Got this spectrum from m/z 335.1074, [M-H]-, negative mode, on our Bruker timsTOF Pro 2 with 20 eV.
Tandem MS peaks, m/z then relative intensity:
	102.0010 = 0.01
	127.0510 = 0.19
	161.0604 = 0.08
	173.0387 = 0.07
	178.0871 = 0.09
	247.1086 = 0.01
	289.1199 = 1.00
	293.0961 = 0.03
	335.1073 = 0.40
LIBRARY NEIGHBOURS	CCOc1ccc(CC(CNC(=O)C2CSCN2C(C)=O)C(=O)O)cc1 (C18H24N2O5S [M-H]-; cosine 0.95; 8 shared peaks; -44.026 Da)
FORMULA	C16H20N2O4S
SMILES	C(C)(=O)N1CSCC1C(=O)NCC(Cc1ccccc1)C(=O)O
